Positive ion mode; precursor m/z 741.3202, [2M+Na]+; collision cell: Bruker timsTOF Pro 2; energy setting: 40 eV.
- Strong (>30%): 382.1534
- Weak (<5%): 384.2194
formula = C16H23F2N3O4
